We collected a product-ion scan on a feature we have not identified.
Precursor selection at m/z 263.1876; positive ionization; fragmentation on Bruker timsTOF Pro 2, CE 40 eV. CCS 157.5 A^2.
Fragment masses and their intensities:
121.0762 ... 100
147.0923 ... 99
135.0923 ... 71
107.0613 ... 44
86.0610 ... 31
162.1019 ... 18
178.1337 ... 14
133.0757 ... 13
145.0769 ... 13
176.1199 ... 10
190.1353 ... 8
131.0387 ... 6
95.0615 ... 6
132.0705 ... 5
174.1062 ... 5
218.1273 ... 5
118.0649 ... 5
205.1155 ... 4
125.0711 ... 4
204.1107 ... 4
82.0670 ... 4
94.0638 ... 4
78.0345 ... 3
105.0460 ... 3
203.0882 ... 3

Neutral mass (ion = [M+H]+): 263.1876 - 1.0073 = 262.1803 Da.
There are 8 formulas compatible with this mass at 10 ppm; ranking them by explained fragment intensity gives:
C14H22N4O +3.7 ppm, 96%
C7H19FN10 +9.6 ppm, 57%
C11H23FN4O2 -0.7 ppm, 15%
C12H27N2O2P -2.6 ppm, 15%
C13H27ClN2O -3.3 ppm, 12%
Only C14H22N4O explains m/z 86.0610, assigning it to C4H8NO+; C7H19FN10 does not.
Since C14H22N4O explains more fragment intensity than any rival, it was chosen (+3.7 ppm, RDBE 6).
Interpretation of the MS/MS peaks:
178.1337 C10H16N3+, loss of C4H7NO
162.1019 C9H12N3+, loss of C5H11NO
147.0923 C9H11N2+, loss of C5H12N2O
145.0769 C9H9N2+, loss of C5H14N2O
135.0923 C8H11N2+, loss of C6H12N2O
133.0757 C8H9N2+, loss of C6H14N2O
121.0762 C7H9N2+, loss of C7H14N2O
107.0613 C6H7N2+, loss of C8H16N2O
86.0610 C4H8NO+, loss of C10H15N3
Output: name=2-(dimethylamino)-1-[4-(pyridin-2-yl)-1,4-diazepan-1-yl]ethan-1-one; formula=C14H22N4O; smiles=C1CN(C(=O)CN(C)C)CCCN1c1ccccn1
